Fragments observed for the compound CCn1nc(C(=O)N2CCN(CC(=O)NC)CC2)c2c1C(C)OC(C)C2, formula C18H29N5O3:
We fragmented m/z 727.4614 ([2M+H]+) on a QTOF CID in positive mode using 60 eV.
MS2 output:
mzs = [207.1146, 250.1564, 364.2362]
intensities = [100.0, 6.0, 5.6]
CCS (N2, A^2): 277.1
